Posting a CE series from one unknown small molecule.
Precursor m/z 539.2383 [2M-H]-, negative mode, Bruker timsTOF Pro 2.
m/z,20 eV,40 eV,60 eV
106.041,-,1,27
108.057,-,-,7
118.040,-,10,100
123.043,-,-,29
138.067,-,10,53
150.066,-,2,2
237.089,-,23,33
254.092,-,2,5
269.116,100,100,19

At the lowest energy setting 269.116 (C13H13N6O-) is the base peak; at the highest, 118.040 (C6H4N3-) is.
FORMULA	C13H14N6O
SMILES	COC1CC(c2ncn[nH]2)N(c2ccc(C#N)nc2)C1
